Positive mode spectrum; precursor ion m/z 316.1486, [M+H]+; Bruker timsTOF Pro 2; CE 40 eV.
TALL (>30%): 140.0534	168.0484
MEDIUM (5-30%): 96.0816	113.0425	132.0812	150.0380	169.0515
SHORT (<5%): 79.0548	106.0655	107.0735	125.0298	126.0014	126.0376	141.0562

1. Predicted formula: C17H21N3OS
2. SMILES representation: CC(C)(C)c1ncsc1C(=O)N1c2ccccc2CC1CN
